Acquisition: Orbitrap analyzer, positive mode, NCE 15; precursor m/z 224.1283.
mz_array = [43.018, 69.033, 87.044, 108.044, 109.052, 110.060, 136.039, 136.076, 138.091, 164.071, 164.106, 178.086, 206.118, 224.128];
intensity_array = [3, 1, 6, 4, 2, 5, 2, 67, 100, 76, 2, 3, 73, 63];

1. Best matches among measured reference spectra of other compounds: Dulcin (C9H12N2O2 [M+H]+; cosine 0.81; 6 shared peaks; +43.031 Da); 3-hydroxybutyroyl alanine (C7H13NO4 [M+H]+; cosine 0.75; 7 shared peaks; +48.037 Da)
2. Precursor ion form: [M+H]+
3. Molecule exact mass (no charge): 223.1208
4. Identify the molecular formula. C12H17NO3
5. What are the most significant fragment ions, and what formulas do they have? 206.118 C12H16NO2+, 164.071 C9H10NO2+, 138.091 C8H12NO+
6. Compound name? Bucetin
7. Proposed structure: CCOc1ccc(NC(=O)CC(C)O)cc1
